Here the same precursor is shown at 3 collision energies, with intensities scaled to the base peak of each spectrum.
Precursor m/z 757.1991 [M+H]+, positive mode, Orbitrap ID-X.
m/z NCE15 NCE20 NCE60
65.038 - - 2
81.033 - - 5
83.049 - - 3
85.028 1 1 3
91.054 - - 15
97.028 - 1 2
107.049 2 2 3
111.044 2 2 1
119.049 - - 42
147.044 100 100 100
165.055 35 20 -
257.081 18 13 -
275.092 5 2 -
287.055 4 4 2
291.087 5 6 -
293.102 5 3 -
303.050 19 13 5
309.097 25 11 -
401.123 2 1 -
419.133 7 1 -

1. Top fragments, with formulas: 309.097 C15H17O7+; 303.050 C15H11O7+; 257.081 C15H13O4+; 165.055 C9H9O3+; 147.044 C9H7O2+; 119.049 C8H7O+; 91.054 C7H7+
2. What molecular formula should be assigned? C36H36O18
3. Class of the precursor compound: Flavonoid glycosides
4. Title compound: Variabiloside E
5. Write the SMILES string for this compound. CC1OC(OCC2OC(Oc3c(-c4ccc(O)c(O)c4)oc4cc(O)cc(O)c4c3=O)C(O)C(O)C2OC(=O)C=Cc2ccc(O)cc2)C(O)C(O)C1O
